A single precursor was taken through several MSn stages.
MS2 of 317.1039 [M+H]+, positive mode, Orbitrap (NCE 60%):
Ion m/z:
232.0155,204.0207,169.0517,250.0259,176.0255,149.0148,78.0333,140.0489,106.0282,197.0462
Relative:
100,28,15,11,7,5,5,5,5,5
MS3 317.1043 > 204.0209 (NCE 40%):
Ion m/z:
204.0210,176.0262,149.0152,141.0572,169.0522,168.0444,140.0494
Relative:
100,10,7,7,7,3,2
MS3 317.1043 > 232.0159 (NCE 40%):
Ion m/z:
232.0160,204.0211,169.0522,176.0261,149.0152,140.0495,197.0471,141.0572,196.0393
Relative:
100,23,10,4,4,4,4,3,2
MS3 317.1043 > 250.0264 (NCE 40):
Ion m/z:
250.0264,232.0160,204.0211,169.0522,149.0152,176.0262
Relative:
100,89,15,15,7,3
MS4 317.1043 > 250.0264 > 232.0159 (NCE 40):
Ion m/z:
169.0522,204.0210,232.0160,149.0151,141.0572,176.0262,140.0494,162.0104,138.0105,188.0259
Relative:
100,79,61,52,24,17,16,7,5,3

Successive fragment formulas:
C17H18ClN2O2+ -(C6H11NO)-> C11H7ClNO+
C17H18ClN2O2+ -(C5H11N)-> C12H7ClNO2+
Best-fit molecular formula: C17H17ClN2O2. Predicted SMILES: O=C(c1cccnc1Oc1ccccc1Cl)N1CCCCC1.
